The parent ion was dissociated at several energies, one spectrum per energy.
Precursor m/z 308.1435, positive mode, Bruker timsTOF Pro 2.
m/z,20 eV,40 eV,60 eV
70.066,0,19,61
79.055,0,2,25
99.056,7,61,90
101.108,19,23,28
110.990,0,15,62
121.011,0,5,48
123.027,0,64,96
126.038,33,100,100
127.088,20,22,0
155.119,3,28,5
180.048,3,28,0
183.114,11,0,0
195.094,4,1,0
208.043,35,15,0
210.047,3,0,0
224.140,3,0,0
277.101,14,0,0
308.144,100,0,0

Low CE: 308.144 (C15H22N3O2S+) most intense. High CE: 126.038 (C6H8NS+) most intense.
ADDUCT	[M+H]+
FORMULA	C15H21N3O2S
NAME	N,1-dimethyl-5-oxo-N-(pyrrolidin-3-yl)-2-(thiophen-2-yl)pyrrolidine-3-carboxamide
SMILES	N1(C)C(=O)CC(C(=O)N(C)C2CCNC2)C1c1cccs1
